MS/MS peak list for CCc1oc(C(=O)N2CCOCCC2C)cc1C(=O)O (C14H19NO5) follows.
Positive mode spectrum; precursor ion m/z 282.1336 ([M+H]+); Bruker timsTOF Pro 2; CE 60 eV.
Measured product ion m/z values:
strong (>30%): 167.035 [C8H7O4+]
medium (5-30%): 83.050 [C5H7O+] 93.034 [C6H5O+] 96.021 [C5H4O2+] 111.044 [C6H7O2+] 149.023 [C8H5O3+] 152.012
weak (<5%): 123.045 [C7H7O2+] 166.052 [C8H8NO3+]
